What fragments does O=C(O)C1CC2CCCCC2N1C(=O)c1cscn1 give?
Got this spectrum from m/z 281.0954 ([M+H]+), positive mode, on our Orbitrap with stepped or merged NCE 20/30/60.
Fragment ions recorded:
**30-100%** 129.9954; 235.0900 [C12H15N2OS+]; 281.0958 [C13H17N2O3S+]
**5-30%** 79.0539 [C6H7+]; 107.0854 [C8H11+]; 111.9850 [C4H2NOS+]; 129.0116 [C4H5N2OS+]; 155.0273 [C6H7N2OS+]
**0-5%** 81.0696 [C6H9+]; 135.0804 [C9H11O+]
